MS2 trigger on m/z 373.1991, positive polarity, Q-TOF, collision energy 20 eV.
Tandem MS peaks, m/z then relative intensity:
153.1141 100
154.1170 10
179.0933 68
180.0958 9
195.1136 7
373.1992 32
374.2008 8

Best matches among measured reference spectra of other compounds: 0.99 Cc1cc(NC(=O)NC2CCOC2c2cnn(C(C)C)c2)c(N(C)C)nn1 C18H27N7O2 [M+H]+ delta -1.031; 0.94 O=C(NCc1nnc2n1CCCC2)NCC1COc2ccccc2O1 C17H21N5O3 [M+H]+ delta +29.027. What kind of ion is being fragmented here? [M+H]+. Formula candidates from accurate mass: C18H24N6O3 (+2.2 ppm), C14H32N2O7S (-3.2 ppm), C23H26F2O2 (+4.7 ppm); 67 CHNOPSFCl formulas within 10 ppm. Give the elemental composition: C18H24N6O3. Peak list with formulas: 195.1136 C10H15N2O2+, 179.0933 C8H11N4O+, 153.1141 C7H13N4+. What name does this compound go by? rac-1-[3-(dimethylamino)-6-methylpyridazin-4-yl]-3-[(2R,3S)-2-(6-methoxypyridin-3-yl)oxolan-3-yl]urea. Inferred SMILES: n1cc(C2OCCC2NC(=O)Nc2cc(C)nnc2N(C)C)ccc1OC.
